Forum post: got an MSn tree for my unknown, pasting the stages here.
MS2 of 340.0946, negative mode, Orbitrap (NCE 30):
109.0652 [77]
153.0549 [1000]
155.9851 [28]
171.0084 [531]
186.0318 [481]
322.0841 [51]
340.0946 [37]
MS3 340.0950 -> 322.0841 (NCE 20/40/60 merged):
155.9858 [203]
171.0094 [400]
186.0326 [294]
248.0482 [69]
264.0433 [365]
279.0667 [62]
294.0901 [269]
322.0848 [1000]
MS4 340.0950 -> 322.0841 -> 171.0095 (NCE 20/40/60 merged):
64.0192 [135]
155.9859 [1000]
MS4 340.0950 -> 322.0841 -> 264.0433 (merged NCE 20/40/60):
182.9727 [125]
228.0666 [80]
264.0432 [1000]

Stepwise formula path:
C16H19ClNO5- -(H2O)-> C16H17ClNO4- -(C3H6O)-> C13H11ClNO3-
1. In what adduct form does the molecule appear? [M-H]-
2. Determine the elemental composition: C16H20ClNO5
3. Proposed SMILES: COc1cc(NC(=O)C2CCCCC2C(=O)O)c(OC)cc1Cl
